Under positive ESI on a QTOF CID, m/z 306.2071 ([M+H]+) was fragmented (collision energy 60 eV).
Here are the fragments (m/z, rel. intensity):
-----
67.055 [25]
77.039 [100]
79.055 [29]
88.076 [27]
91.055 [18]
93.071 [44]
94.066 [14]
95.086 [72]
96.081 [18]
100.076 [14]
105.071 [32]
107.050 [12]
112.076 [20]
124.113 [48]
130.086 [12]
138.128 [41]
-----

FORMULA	C18H27NO3
SMILES	OC(COc1ccccc1)CN1CCOC2(CCCCC2)C1
